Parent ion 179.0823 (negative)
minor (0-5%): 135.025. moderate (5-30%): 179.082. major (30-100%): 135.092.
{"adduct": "[M-H]-", "neutral_mass": "180.0899", "candidate_formulas": "C9H12N2O2 (-1.7 ppm), C4H13ClN6 (+3.1 ppm)", "formula": "C9H12N2O2", "neutral_losses": "CO2 (carbon dioxide) to 135.092", "groups": "carboxylic acid, pyrazole", "smiles": "O=C(O)c1n[nH]c2c1CCCCC2", "instrument": "Orbitrap ID-X", "collision_energy": "20% (normalized)"}
